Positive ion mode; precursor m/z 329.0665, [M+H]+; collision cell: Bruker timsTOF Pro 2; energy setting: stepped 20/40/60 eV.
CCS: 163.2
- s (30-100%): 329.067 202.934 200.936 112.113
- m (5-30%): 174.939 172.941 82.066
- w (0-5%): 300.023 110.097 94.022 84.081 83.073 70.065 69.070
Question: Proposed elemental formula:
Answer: C14H18BrFN2O
Question: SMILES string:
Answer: CN1CCC(CNC(=O)c2cc(F)ccc2Br)CC1
